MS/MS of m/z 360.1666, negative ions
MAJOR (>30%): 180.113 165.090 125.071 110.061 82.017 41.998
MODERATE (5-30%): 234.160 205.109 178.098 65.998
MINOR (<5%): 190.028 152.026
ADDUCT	[M-H]-
CANDIDATE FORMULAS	C15H25F2N5OS (-2.5 ppm), C13H28FNO9 (-2.6 ppm), C17H23N5O4 (-3.1 ppm), C10H28N5O7P (+3.4 ppm), C20H25ClFN3 (+4.9 ppm); 26 CHNOPSFCl formulas within 5 ppm
FORMULA	C17H23N5O4
DIAGNOSTIC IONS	41.998 = cyanate
SMILES	CC(C)c1cc(NC(=O)C(=O)Nc2cc(C3CCCOC3)nn2C)no1
INSTRUMENT	Orbitrap ID-X
COLLISION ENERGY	NCE 60
